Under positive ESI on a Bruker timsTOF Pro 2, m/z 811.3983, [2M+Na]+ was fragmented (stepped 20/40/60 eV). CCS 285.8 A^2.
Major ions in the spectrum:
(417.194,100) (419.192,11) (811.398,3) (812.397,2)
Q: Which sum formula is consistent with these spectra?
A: C19H30N4O3S
